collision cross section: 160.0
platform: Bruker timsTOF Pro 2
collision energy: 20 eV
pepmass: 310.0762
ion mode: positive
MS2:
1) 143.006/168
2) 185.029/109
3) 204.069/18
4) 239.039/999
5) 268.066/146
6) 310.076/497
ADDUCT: [M+H]+
PRECURSOR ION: C14H14ClFN3O2+
FRAGMENTS: 268.066 C12H12ClFN3O+, 239.039 C11H9ClFN2O+, 185.029 C8H7ClFN2+, 143.006 C7H5ClF+
NEUTRAL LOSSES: C2H2O (ketene) to 268.066
FORMULA: C14H13ClFN3O2
SMILES: CC(=O)N1CC(c2nc(Cc3cccc(Cl)c3F)no2)C1
NAME: 1-(3-{3-[(3-chloro-2-fluorophenyl)methyl]-1,2,4-oxadiazol-5-yl}azetidin-1-yl)ethan-1-one
